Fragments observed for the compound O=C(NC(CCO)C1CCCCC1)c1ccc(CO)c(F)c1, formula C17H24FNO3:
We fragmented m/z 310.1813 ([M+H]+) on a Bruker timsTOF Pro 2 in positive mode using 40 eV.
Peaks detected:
>30%: 153.0357,81.0710,170.0620. 5-30%: 109.0455,107.0297,140.0514,95.0863,97.0451.
Collision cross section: 177.8
